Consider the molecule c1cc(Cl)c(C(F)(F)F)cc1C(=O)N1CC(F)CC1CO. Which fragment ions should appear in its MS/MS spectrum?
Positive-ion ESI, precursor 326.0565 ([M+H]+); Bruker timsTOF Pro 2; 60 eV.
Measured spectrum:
BIG PEAKS [> 30 %]: 178.9875 | MID-SIZE PEAKS [5–30 %]: 144.0185	206.9846 | SMALL PEAKS [≤ 5 %]: 128.9912	143.0108
Ion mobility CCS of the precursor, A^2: 167.7
